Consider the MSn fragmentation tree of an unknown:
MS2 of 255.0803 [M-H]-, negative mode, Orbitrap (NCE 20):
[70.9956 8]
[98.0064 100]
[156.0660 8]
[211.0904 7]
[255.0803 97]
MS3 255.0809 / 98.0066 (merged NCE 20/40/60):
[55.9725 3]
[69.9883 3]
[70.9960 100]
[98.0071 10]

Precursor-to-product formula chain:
C11H15N2O3S-, minus C7H11NO3 gives C4H4NS-
Formula: C11H16N2O3S
Smiles: Cc1ncsc1C(=O)NC(C(=O)O)C(C)(C)C
